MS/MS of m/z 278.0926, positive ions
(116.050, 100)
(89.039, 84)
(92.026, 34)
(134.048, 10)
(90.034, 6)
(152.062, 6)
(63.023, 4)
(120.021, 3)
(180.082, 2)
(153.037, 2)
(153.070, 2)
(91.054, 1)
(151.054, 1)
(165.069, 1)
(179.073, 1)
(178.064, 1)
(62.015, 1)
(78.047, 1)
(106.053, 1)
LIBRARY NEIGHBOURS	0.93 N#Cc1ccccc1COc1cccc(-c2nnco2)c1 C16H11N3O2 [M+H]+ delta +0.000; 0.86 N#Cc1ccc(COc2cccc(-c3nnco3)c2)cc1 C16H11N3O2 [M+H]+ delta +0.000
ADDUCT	[M+H]+
NEUTRAL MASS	277.0851
FORMULA	C16H11N3O2
FRAGMENTS	134.048 C7H6N2O+; 116.050 C8H6N+; 89.039 C7H5+
SMILES	c1cccc(C#N)c1COc1ccc(-c2nnco2)cc1
INSTRUMENT	Bruker timsTOF Pro 2
COLLISION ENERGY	60 eV
CCS	167.2
